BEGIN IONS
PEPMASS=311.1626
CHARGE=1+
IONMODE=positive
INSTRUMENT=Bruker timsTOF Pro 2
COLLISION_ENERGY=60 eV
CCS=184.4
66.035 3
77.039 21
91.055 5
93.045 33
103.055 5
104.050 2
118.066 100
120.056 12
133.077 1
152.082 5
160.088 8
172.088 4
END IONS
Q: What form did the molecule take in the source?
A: [M+H]+
Q: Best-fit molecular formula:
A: C16H18N6O
Q: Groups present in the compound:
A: methoxy, aniline nitrogen, benzene ring, pyrimidine
Q: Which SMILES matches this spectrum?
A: COCc1nccc(NCc2nnc(-c3ccccc3)n2C)n1
